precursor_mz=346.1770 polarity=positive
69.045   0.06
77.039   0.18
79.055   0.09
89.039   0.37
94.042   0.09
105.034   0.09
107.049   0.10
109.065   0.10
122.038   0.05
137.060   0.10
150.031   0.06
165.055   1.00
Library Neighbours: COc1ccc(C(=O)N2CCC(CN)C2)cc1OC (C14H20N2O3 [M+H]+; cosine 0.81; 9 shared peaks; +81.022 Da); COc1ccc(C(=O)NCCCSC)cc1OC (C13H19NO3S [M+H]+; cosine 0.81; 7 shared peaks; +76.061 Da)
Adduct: [M+H]+
Candidate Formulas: C18H23N3O4 (+2.5 ppm), C10H27N5O6S (+4.4 ppm), C10H28ClN7O2S (-4.8 ppm), C14H27F3NO3P (+4.8 ppm), C16H22F3N3O2 (+9.6 ppm); 48 CHNOPSFCl formulas within 10 ppm
Formula: C18H23N3O4
Fragments: 165.055 C9H9O3+; 137.060 C8H9O2+; 109.065 C7H9O+; 107.049 C7H7O+; 105.034 C7H5O+; 89.039 C7H5+; 79.055 C6H7+; 77.039 C6H5+
Diagnostic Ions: 105.034 = benzoyl, 77.039 = phenyl
Rdbe: 9
Smiles: OC1CC(Cn2ccnc2)CC1NC(=O)c1ccc(CO)cc1OC
Instrument: Bruker timsTOF Pro 2
Collision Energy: 60 eV
Ccs: 190.7
